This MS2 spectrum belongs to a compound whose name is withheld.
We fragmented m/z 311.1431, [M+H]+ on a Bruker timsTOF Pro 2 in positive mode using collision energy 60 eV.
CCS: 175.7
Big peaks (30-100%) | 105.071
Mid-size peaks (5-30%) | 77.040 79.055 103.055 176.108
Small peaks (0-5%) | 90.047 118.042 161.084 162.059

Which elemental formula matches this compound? C15H22N2O3S
Report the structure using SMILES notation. C1CN(CCNC(=O)C(C)c2ccccc2)CCS1(=O)=O
